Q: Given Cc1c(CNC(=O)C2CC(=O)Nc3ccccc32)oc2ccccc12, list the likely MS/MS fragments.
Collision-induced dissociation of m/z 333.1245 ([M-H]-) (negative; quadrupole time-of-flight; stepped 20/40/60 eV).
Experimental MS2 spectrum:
116.051[14] [C8H6N-]
128.051[15] [C9H6N-]
131.038[5] [C8H5NO-]
133.067[8] [C9H9O-]
144.046[41] [C9H6NO-]
146.062[100] [C9H8NO-]
172.040[6] [C10H6NO2-]
333.125[65] [C20H17N2O3-]
Ion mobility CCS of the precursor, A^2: 183.0
